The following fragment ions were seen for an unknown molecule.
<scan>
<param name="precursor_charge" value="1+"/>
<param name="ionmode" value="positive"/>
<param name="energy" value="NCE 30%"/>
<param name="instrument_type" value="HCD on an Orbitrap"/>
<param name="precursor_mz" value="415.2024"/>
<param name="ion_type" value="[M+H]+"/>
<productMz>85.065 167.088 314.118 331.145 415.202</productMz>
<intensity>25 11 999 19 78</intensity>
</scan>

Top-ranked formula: C26H26N2O3. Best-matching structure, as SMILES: O=C(NCC1CCCO1)c1cccc(NC(=O)C(c2ccccc2)c2ccccc2)c1.
